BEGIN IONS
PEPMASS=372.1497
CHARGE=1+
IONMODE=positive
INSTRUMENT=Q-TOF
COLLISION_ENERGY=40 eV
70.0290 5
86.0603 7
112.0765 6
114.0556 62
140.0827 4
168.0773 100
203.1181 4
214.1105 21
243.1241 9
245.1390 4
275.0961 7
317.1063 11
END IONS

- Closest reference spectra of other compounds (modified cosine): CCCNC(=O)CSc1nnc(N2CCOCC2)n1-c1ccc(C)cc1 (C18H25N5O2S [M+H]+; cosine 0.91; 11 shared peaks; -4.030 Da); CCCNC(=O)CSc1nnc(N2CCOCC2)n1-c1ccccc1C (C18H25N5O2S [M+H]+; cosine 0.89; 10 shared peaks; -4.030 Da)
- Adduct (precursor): [M+H]+
- Which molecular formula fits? C18H21N5O2S
- Precursor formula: C18H22N5O2S+
- SMILES: C#CCNC(=O)CSc1nnc(N2CCOCC2)n1-c1ccccc1C
